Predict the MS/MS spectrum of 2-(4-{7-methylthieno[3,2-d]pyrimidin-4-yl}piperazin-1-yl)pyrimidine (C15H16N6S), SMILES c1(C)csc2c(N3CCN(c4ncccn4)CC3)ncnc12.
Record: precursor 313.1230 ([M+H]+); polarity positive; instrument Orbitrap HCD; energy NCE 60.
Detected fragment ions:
strong (>30%): 148.0869 192.0591
medium (5-30%): 97.0396 122.0712 133.0635 165.0482
weak (<5%): 106.0399 151.0325
